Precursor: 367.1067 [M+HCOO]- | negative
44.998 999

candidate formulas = C16H19ClN2O3 (+0.2 ppm), C11H20Cl2N6O (+2.9 ppm), C11H19ClF4N2O2 (+4.3 ppm); 30 CHNOPSFCl formulas within 5 ppm
formula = C16H19ClN2O3
rdbe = 8
smiles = c1(C(=O)N2CC(C(=O)NC)C2)c(Cl)cccc1OCC1CC1
instrument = Orbitrap ID-X
collision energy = merged NCE 15/20/60
